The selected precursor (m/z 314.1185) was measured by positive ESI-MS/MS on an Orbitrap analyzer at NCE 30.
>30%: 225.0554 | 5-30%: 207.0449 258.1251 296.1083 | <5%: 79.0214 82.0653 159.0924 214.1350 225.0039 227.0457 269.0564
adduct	[M+H]+
neutral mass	313.1103
precursor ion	C21H16NO2+
fragments	296.1083 C21H14NO+, 207.0449 C14H7O2+
neutral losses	H2O (water) to 296.1083
formula	C21H15NO2
rdbe	15
groups	amide; ketone; benzene ring
smiles	Cc1cccc(NC(=O)c2cccc3c2C(=O)c2ccccc2-3)c1
name	N-(3-methylphenyl)-9-oxo-9H-fluorene-1-carboxamide
